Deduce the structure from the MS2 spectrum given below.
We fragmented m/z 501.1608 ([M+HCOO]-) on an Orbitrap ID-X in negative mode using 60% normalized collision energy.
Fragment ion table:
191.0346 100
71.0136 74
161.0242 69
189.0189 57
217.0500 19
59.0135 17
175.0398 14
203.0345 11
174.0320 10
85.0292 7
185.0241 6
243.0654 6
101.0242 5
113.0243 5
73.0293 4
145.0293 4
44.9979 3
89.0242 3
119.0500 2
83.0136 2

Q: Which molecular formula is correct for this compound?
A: C21H28O11
Q: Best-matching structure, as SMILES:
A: COc1cc2oc(=O)ccc2cc1C(OC1OC(CO)C(O)C(O)C1O)C(O)C(C)(C)O
